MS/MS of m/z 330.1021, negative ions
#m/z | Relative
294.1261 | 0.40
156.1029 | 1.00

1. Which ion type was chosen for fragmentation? [M+Cl]-
2. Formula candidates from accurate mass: C8H19FN7O2P (+1.7 ppm), C14H18FN3O3 (-1.8 ppm), C17H17N3O2 (+2.1 ppm), C15H22NO3P (-3.5 ppm); 12 CHNOPSFCl formulas within 5 ppm
3. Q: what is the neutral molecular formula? C14H18FN3O3
4. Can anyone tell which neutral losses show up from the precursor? ClH (hydrogen chloride) to 294.1261
5. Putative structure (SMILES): C1C(CCC(=O)O)CCCN1C(=O)Nc1cncc(F)c1
6. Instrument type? Orbitrap ID-X, MSn scans merged into one pseudo-MS2
7. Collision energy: merged NCE 15/20/40/60
